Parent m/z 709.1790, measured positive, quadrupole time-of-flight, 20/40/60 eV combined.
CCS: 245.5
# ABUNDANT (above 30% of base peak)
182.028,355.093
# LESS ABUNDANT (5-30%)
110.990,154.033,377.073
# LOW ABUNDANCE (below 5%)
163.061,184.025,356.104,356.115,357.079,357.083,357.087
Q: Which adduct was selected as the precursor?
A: [2M+H]+
Q: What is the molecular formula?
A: C16H16F2N2O3S
Q: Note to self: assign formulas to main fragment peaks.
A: 110.990 C5H3OS+
Q: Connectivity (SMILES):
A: CN(CC(=O)NCc1cccc(OC(F)F)c1)C(=O)c1cccs1
